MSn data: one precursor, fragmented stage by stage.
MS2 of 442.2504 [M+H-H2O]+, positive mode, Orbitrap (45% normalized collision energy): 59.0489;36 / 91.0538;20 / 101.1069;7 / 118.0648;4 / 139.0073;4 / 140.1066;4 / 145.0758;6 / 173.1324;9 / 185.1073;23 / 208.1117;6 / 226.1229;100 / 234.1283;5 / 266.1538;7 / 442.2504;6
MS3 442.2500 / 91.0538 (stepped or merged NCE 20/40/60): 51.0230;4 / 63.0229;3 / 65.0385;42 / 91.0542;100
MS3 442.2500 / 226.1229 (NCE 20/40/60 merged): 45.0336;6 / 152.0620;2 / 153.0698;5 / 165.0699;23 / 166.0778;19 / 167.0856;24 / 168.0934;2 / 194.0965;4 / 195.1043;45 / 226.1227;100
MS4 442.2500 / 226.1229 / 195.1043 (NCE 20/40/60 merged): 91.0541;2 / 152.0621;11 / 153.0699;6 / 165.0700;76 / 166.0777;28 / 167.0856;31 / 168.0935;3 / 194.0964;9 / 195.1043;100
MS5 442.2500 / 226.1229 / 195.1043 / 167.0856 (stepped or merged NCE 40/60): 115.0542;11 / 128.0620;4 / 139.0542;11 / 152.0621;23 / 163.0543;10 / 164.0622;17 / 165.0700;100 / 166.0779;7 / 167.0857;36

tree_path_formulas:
C28H32N3O2+, minus C21H25N3O2 gives C7H7+
C28H32N3O2+, minus C13H16N2O gives C15H16NO+, minus CH3O gives C14H13N+, minus CH2N gives C13H11+
1. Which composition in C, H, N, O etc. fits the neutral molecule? C28H33N3O3
2. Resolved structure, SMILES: COCc1ccc(-c2ccc(N(CC(N)C(C)OC)C(=O)C3CC3c3ccccn3)cc2)cc1
